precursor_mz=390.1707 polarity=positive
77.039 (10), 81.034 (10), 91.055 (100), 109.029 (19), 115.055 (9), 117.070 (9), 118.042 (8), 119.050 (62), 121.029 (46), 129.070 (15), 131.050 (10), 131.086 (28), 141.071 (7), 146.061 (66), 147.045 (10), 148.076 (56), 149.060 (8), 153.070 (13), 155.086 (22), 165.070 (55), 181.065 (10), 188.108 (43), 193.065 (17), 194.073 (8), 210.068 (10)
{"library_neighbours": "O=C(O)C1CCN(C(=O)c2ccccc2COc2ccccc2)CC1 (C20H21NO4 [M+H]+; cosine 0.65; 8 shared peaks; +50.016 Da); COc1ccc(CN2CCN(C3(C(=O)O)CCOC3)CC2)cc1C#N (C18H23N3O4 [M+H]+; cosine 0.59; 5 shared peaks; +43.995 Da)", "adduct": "[M+H]+", "candidate_formulas": "C24H23NO4 (+1.8 ppm), C17H28NO7P (+7.9 ppm), C14H24F5N5S (-9.9 ppm); 96 CHNOPSFCl formulas within 10 ppm", "formula": "C24H23NO4", "fragments": "165.070 C13H9+, 148.076 C9H10NO+, 146.061 C9H8NO+, 119.050 C8H7O+, 91.055 C7H7+", "smiles": "CN(CC1COc2ccccc2O1)C(=O)c1ccccc1COc1ccccc1", "instrument": "Bruker timsTOF Pro 2", "collision_energy": "60 eV", "ccs": "188.4"}
